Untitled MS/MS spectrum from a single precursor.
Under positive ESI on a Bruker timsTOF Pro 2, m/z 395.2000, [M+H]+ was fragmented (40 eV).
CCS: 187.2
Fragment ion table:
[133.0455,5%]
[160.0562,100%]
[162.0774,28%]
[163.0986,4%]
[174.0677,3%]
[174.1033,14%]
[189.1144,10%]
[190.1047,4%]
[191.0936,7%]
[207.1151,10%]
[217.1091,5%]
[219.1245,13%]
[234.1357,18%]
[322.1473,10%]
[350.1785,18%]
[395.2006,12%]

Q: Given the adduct [M+H]+, what is the neutral mass? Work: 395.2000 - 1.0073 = 394.1927 Da.
10 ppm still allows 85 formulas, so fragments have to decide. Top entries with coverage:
C18H24F2N6O2 -0.4 ppm, 73%
C19H28FN4O2P -1.7 ppm, 64%
C20H28ClFN4O -2.1 ppm, 64%
C21H23FN6O +2.5 ppm, 82%
C21H31FN2S2 +3.7 ppm, 59%
best_formula=C21H23FN6O ppm_error=+2.5 rdbe=13
Explaining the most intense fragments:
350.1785 C20H21FN5+, loss of formamide (or NH3 + CO) (CH3NO)
322.1473 C18H17FN5+, loss of C3H7NO
234.1357 C11H16N5O+, loss of C10H8FN
219.1245 C11H15N4O+, loss of C10H9FN2
217.1091 C11H13N4O+, loss of C10H11FN2
191.0936 C9H11N4O+, loss of C12H13FN2
174.0677 C9H8N3O+, loss of C12H16FN3
160.0562 C10H7FN+, loss of C11H17N5O
The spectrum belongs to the C21H23FN6O compound Cc1nc(C(N)=O)nc(N2CCC(NCc3cnc4c(F)cccc4c3)C2)c1C.
